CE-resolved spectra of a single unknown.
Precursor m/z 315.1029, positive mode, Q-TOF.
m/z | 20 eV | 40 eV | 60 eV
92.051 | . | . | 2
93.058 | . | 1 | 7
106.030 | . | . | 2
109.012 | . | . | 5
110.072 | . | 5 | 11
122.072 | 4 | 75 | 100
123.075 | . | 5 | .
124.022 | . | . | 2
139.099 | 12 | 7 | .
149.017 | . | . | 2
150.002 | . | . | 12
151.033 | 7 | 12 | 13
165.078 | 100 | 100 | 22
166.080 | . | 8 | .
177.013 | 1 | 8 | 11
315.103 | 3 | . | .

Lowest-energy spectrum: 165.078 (C7H9N4O+) on top. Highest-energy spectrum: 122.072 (C6H8N3+) on top.
1. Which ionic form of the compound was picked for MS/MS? [M+H]+
2. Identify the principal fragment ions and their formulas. 177.013 C8H5N2OS+, 165.078 C7H9N4O+, 151.033 C7H7N2S+, 139.099 C6H11N4+, 122.072 C6H8N3+, 110.072 C5H8N3+
3. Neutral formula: C14H14N6OS
4. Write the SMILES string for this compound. n1nc2n(c1CNC(=O)Nc1nc3ccccc3s1)CCC2
